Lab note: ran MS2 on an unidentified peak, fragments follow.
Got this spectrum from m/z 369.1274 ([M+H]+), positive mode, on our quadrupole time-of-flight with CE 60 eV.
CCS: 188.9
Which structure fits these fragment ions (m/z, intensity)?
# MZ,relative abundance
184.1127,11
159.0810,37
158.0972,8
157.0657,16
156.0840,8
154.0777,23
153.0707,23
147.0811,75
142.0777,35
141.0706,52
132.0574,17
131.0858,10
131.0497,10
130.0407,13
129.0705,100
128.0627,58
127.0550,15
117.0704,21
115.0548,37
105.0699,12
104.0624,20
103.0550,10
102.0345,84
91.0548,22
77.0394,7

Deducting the [M+H]+ adduct from the precursor gives 369.1274 - 1.0073 = 368.1201 Da.
Mass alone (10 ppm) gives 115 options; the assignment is C20H20N2O3S, error +1.8 ppm, RDBE 12.
Top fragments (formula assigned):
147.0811 C10H11O+, loss of C10H10N2O2S
141.0706 C11H9+, loss of C9H12N2O3S
129.0705 C10H9+, loss of C10H12N2O3S
128.0627 C10H8+, loss of C10H13N2O3S
102.0345 C7H4N+, loss of C13H17NO3S
Candidate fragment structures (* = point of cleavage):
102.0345 *c1cccc(C#N)c1
Taken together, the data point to N#Cc1cccc(S(=O)(=O)N2CCC3(CC2)OCCc2ccccc23)c1 (C20H20N2O3S).
